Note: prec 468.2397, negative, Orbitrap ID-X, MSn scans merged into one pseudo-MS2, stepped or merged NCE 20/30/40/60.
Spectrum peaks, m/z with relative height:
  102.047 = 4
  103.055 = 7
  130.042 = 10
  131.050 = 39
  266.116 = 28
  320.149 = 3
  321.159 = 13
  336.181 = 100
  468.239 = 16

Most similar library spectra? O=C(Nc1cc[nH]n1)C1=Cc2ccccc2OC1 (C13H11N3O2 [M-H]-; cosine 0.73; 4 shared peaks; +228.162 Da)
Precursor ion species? [M-H]-
State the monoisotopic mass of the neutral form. 469.2478
Formulas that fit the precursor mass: C14H34F3N7O7 (-0.4 ppm), C28H31N5O2 (-1.7 ppm), C19H33FN9O2P (-1.9 ppm), C17H37Cl2N9O2 (+4.8 ppm); 56 CHNOPSFCl formulas within 5 ppm
Assigned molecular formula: C28H31N5O2
Top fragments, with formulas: 336.181 C19H22N5O-; 131.050 C9H7O-; 130.042 C9H6O-
What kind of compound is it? Pyrrolopyrimidines
Proposed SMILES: CC1(C)C(=O)N(C2CCc3c(O)cccc32)c2nc(Nc3cccc(CN4CCCC4)c3)ncc21
